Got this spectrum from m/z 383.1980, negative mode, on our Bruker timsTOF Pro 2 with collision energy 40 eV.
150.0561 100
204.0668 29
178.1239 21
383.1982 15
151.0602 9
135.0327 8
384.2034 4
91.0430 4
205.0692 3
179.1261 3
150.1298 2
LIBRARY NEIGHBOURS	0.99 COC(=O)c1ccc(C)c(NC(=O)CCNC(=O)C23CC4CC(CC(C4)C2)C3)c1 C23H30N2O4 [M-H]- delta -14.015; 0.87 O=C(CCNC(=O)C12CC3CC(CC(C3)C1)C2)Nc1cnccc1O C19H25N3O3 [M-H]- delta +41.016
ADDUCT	[M-H]-
FORMULA	C22H28N2O4
GROUPS	ester, amide, methoxy, benzene ring
SMILES	COC(=O)c1cccc(NC(=O)CCNC(=O)C23CC4CC(CC(C4)C2)C3)c1
